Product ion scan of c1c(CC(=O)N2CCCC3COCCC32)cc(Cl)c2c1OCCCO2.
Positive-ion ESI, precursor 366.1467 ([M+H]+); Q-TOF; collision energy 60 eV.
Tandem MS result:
DOMINANT:
142.123 169.006 197.037
INTERMEDIATE:
96.081 105.070 124.113 157.006
Ion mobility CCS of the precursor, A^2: 192.0
